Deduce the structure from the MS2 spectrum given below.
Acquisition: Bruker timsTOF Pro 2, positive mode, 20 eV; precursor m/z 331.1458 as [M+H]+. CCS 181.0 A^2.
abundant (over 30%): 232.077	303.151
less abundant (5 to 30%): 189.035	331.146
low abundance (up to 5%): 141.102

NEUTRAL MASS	330.1380
PRECURSOR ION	C18H20FN2O3+
FRAGMENTS	303.151 C17H20FN2O2+, 232.077 C13H11FNO2+, 189.035 C11H6FO2+
NEUTRAL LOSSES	CO (carbon monoxide) to 303.151
FORMULA	C18H19FN2O3
RDBE	10
GROUPS	amide; lactam; benzene ring; piperazine; furan; aryl fluoride
SMILES	c1cc(-c2ccc(F)cc2)oc1C(=O)N1CCNC(=O)C1CCC
